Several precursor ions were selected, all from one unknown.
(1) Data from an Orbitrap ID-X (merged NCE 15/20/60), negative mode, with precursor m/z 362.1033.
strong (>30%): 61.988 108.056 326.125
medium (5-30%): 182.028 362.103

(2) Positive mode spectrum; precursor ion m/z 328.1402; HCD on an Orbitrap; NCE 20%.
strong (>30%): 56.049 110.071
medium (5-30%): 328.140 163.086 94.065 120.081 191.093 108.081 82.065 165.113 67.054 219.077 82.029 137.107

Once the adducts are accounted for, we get 327.1339 from 362.1033 as [M+Cl]-; 327.1329 from 328.1402 as [M+H]+.
Formula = C16H17N5O3
Fragments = from the [M+Cl]- precursor, 326.125 C16H16N5O3-, 108.056 C5H6N3-
Smiles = O=C(Nc1ccc2c(c1)OCO2)N1CC(n2cc(C3CC3)nn2)C1
